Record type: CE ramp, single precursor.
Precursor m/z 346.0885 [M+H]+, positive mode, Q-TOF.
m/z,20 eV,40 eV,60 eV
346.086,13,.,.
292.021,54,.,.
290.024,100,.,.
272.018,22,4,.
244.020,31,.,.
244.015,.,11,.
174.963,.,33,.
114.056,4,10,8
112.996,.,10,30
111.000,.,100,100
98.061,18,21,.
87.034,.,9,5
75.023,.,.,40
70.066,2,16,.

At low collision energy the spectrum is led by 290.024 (C11H13ClNO4S+); at high energy, 111.000 (C6H4Cl+) takes over.
1. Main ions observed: 290.024 C11H13ClNO4S+; 244.020 C10H11ClNO2S+; 174.963 C6H4ClO2S+; 114.056 C5H8NO2+; 111.000 C6H4Cl+; 98.061 C5H8NO+; 75.023 C6H3+; 70.066 C4H8N+
2. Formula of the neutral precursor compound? C15H20ClNO4S
3. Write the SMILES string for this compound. CC(C)(C)OC(=O)C1CCN(S(=O)(=O)c2ccccc2Cl)C1
